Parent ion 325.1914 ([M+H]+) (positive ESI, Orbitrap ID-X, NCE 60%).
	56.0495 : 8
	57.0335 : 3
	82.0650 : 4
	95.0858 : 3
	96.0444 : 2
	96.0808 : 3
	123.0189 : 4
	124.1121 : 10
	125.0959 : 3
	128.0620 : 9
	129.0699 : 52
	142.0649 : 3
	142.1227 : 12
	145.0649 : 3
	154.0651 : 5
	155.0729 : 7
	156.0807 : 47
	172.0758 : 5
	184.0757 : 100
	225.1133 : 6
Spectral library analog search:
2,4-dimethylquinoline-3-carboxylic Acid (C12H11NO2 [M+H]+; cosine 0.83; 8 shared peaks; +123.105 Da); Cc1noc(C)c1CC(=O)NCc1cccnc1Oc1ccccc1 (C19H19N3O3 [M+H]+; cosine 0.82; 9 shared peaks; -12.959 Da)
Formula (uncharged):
C20H24N2O2
Ion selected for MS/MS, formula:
C20H25N2O2+
Report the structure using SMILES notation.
CCC1(CO)CCN(C(=O)c2cncc(-c3ccccc3)c2)CC1
